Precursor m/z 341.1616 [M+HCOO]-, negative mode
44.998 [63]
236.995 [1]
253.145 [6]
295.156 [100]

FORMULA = C17H20N4O
PRECURSOR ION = C18H21N4O3-
SMILES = CC(=O)N1CCC(Nc2cc(-c3ccccc3)ncn2)CC1
INSTRUMENT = Orbitrap ID-X
COLLISION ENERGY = NCE 20%
